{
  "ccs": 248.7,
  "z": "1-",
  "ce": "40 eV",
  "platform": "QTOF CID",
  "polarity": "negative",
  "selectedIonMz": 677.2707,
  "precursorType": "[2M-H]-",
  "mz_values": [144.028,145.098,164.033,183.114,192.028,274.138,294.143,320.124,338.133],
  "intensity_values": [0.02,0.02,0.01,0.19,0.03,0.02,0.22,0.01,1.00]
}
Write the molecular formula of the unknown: C13H20F3N3O4. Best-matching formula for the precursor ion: C26H39F6N6O8-. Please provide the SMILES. FC(F)(F)CN1CC(C(=O)N(CCN(C)C)CC(=O)O)CC1=O.
